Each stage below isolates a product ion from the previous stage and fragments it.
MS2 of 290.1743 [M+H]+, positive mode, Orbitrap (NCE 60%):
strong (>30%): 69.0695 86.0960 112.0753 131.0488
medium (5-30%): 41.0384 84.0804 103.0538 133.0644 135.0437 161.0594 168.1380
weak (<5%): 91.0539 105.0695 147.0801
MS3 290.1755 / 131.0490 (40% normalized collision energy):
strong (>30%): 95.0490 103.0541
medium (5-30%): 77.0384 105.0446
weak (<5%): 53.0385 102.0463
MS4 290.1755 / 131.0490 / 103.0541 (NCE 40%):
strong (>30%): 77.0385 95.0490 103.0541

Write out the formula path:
C17H24NO3+, minus C8H17NO2 gives C9H7O+, minus CO gives C8H7+
Question: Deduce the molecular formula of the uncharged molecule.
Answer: C17H23NO3
Question: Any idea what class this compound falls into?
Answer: Organoheterocyclic compounds > Benzodioxoles
Question: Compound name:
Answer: Tetrahydropiperine
Question: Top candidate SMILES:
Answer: O=C(CCCCc1ccc2c(c1)OCO2)N1CCCCC1
Question: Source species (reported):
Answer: Piper tuberculatum, Piper swartzianum, among others
